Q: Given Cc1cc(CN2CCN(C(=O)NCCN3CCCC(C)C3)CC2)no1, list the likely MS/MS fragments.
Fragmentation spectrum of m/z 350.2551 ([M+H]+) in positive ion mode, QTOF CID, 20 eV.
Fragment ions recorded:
strong (>30%): 169.134 350.255
medium (5-30%): 182.129 251.150
